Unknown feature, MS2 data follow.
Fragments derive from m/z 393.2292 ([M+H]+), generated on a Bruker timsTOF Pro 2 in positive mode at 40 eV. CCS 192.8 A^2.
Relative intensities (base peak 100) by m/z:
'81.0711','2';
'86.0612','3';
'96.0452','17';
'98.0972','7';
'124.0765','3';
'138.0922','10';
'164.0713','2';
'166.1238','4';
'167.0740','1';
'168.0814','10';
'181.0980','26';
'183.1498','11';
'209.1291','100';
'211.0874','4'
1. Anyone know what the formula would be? C23H28N4O2
2. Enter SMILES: N(Cc1cccc(-c2cccnc2)c1)C(=O)N1CCCC(N2CCCC2=O)CC1
3. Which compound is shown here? 4-(2-oxopyrrolidin-1-yl)-N-{[3-(pyridin-3-yl)phenyl]methyl}azepane-1-carboxamide
